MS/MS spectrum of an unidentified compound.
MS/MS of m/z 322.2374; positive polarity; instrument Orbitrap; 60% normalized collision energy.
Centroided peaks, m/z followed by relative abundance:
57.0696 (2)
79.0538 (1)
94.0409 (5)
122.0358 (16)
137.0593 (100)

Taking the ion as [M+H]+, the neutral mass is 322.2374 - 1.0073 = 321.2301 Da.
Of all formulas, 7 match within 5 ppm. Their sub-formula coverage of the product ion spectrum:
C17H33F2NS -0.2 ppm, 1%
C19H31NO3 -0.8 ppm, 100%
C14H32ClN5O +1.8 ppm, 95%
C12H28FN7O2 +4.0 ppm, 19%
Chosen: C19H31NO3. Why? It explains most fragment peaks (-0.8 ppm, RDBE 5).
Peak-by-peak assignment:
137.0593 C8H9O2+, loss of C11H23NO
122.0358 C7H6O2+, loss of C12H26NO
94.0409 C6H6O+, loss of C13H26NO2
Name: homodihydrocapsaicin; Formula: C19H31NO3; SMILES: c1c(CNC(=O)CCCCCCCC(C)C)ccc(O)c1OC
Most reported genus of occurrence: Capsicum
